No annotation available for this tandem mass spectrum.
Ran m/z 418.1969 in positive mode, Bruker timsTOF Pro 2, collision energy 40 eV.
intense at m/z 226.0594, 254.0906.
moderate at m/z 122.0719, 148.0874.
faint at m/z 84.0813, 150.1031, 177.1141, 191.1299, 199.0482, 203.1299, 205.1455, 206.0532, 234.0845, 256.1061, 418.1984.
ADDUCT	[M+H]+
NEUTRAL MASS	417.1889
PRECURSOR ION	C20H23F3N7+
FRAGMENTS	254.0906 C12H11F3N3+; 226.0594 C10H7F3N3+; 206.0532 C10H6F2N3+; 205.1455 C11H17N4+; 177.1141 C9H13N4+; 150.1031 C8H12N3+; 148.0874 C8H10N3+; 122.0719 C6H8N3+
FORMULA	C20H22F3N7
RDBE	12
GROUPS	tertiary amine; aniline nitrogen; benzene ring; piperazine; pyrimidine; trifluoromethyl
NAME	N-{3-[4-(pyrimidin-2-yl)piperazin-1-yl]propyl}-2-(trifluoromethyl)quinazolin-4-amine
SMILES	FC(F)(F)c1nc(NCCCN2CCN(c3ncccn3)CC2)c2ccccc2n1
